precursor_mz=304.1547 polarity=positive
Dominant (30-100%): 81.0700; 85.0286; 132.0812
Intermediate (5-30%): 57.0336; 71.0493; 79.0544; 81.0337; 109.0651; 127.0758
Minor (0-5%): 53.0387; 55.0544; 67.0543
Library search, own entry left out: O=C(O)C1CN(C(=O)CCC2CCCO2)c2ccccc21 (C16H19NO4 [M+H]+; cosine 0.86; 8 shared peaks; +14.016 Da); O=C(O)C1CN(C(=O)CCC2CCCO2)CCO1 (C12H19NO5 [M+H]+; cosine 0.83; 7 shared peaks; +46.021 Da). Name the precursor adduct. [M+H]+. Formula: C17H21NO4. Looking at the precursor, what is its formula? C17H22NO4+. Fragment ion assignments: 132.0812 C9H10N+; 127.0758 C7H11O2+; 109.0651 C7H9O+; 85.0286 C4H5O2+; 81.0700 C6H9+; 81.0337 C5H5O+; 79.0544 C6H7+; 57.0336 C3H5O+. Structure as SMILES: C1(C(=O)O)c2ccccc2CCN1C(=O)CCC1CCCO1. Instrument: Orbitrap ID-X. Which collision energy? NCE 60.
